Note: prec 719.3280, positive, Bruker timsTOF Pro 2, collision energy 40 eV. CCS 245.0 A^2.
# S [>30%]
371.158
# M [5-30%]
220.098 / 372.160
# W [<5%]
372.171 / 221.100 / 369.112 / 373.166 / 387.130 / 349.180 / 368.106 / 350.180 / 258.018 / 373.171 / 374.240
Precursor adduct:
[2M+Na]+
Elemental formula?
C18H24N2O5
Assigned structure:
COc1ccccc1CC(=O)N(C)CC(=O)N1CCC(C(=O)O)CC1
